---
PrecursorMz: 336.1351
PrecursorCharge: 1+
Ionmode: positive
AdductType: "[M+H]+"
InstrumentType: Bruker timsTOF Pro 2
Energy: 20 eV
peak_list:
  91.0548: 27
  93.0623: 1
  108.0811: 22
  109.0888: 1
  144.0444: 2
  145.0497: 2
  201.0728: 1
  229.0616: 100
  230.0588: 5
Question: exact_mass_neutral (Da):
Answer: 335.1270
Question: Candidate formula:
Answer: C19H17N3O3
Question: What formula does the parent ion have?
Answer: C19H18N3O3+
Question: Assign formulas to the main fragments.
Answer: 229.0616 C12H9N2O3+, 108.0811 C7H10N+, 91.0548 C7H7+
Question: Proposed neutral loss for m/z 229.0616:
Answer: C7H9N
Question: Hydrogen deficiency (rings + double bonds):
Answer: 13
Question: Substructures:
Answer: amide, benzene ring
Question: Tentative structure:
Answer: C(NC(=O)c1ccccc1NC(=O)c1cc(C)no1)c1ccccc1
